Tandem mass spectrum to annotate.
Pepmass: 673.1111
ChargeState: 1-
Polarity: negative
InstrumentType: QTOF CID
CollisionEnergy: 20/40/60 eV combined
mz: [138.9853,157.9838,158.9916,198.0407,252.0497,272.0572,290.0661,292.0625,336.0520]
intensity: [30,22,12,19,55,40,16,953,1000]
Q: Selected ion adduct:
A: [2M-H]-
Q: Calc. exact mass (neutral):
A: 337.0596
Q: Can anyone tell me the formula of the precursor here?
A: C26H27F6N2O8S2-
Q: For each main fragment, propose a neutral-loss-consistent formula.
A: 292.0625 C12H13F3NO2S-, 252.0497 C12H11FNO2S-
Q: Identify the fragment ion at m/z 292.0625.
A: C12H13F3NO2S-
Q: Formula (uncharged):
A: C13H14F3NO4S
Q: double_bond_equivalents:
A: 6
Q: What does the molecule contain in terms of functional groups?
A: carboxylic acid, sulfonamide, benzene ring, aryl fluoride
Q: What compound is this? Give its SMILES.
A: CC1(CC(F)F)CN(S(=O)(=O)c2ccc(C(=O)O)cc2F)C1
